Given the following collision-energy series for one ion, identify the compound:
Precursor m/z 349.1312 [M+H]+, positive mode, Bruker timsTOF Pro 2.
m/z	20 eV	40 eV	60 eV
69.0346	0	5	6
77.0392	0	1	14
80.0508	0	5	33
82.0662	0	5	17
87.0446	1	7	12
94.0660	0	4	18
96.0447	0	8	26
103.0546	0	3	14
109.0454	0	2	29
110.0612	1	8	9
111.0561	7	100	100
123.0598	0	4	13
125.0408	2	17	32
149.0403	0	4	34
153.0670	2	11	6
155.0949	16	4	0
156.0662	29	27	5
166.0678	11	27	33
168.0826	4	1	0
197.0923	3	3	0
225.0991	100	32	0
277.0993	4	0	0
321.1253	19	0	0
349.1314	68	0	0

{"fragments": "166.0678 C9H9FNO+, 149.0403 C9H6FO+, 125.0408 C7H6FO+, 123.0598 C8H8F+, 109.0454 C7H6F+, 103.0546 C8H7+, 87.0446 C4H7O2+", "formula": "C16H17FN4O4", "name": "(3S,4R)-4-[4-(9-fluoro-2,3,4,5-tetrahydro-1,4-benzoxazepine-4-carbonyl)-1H-1,2,3-triazol-1-yl]oxolan-3-ol", "smiles": "O=C(c1cn(C2COCC2O)nn1)N1CCOc2c(F)cccc2C1"}
